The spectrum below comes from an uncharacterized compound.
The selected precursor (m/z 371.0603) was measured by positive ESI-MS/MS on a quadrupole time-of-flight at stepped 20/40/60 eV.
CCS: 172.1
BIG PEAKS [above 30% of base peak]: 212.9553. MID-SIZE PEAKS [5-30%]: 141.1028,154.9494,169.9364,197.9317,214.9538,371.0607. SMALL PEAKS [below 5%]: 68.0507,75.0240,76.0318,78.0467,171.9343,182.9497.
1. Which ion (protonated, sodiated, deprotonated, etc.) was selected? [M+H]+
2. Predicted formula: C15H19BrN2O4
3. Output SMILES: CNC(=O)CC1CN(C(=O)c2c(Br)cccc2OC)CC1O
